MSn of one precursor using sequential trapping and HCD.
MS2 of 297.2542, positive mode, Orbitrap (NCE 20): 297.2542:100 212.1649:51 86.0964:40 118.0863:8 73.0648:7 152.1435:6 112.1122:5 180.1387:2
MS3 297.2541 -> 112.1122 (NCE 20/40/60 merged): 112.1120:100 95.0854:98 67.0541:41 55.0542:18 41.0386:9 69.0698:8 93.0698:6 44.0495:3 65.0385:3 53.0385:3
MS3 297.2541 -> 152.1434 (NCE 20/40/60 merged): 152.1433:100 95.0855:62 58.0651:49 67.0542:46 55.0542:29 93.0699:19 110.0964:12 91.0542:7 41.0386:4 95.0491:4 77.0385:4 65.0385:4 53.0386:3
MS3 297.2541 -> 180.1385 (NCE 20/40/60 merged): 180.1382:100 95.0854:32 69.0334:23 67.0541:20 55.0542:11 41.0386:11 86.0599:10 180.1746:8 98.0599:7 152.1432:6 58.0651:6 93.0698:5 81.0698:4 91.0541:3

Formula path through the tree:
C17H33N2O2+ -(C10H19NO2)-> C7H14N+
C17H33N2O2+ -(C7H15NO2)-> C10H18N+
C17H33N2O2+ -(C6H15NO)-> C11H18NO+
- which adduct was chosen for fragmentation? [M+H]+
- Proposed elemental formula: C17H32N2O2
- Molecular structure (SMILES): COC(C)(C)C(=O)NCC1(N2CCCCC2)CCCCC1
